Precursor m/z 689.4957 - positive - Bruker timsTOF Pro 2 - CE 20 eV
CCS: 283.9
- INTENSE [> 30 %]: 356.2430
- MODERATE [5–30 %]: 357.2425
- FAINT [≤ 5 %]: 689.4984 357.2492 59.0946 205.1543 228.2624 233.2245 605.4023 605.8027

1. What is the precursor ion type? [2M+Na]+
2. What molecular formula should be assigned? C18H31N5O
3. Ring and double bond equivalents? 6
4. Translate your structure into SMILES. C1CN(C(=O)C2CCCN2C)CCN1Cc1cn(C(C)C)nc1C
